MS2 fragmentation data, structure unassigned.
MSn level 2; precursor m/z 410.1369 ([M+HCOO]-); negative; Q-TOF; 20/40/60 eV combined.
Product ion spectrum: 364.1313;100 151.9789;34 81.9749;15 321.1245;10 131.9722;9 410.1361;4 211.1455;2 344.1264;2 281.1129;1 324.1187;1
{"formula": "C15H22F3N3O2S", "smiles": "N(Cc1nc(C(F)(F)F)cs1)C(=O)NCC1CCCOC1C(C)C"}
